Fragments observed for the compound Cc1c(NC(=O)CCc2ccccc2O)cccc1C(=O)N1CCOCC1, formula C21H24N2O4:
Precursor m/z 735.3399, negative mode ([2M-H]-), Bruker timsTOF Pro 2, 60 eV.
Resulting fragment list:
219.114: 100% C12H15N2O2-, 150.056: 78%, 147.047: 9%, 119.049: 4% C8H7O-, 367.166: 4% C21H23N2O4-, 106.066: 2% C7H8N-
